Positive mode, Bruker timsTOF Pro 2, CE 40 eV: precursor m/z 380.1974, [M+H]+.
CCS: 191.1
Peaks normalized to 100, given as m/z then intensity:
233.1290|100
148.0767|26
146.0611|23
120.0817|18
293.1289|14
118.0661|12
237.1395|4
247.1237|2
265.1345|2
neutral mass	379.1896
formula	C22H25N3O3
rdbe	12
groups	amide; aniline nitrogen; benzene ring; morpholine
smiles	Cc1ccc(C(=O)N2CCOCC2)cc1NCC(=O)N1CCc2ccccc21
